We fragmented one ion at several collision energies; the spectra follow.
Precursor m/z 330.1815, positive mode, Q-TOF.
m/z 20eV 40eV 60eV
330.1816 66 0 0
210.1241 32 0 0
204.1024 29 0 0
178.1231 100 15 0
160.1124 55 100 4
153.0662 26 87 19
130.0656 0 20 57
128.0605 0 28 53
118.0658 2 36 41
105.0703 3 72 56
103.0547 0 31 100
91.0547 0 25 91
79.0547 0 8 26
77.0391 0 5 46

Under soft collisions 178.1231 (C11H16NO+) leads; under hard collisions 103.0547 (C8H7+) leads.
1. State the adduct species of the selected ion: [M+H]+
2. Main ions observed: 210.1241 C10H16N3O2+, 204.1024 C12H14NO2+, 178.1231 C11H16NO+, 160.1124 C11H14N+, 153.0662 C7H9N2O2+, 130.0656 C9H8N+, 118.0658 C8H8N+, 105.0703 C8H9+
3. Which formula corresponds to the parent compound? C18H23N3O3
4. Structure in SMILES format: CC1CN(C(=O)Nc2cc(C(C)C)on2)CC(c2ccccc2)O1
